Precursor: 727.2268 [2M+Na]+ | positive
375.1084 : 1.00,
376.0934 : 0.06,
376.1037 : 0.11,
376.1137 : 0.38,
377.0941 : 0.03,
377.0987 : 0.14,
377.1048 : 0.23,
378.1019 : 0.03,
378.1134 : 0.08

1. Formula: C17H21ClN2O4
2. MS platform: Bruker timsTOF Pro 2
3. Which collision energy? 60 eV
